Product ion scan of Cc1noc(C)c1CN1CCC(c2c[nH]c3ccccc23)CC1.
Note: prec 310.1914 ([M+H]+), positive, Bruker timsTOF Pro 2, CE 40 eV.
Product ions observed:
m/z: 68.050 84.081 106.066 110.060 144.081 156.082 184.113 201.139
abundance: 824 471 37 999 46 23 49 147
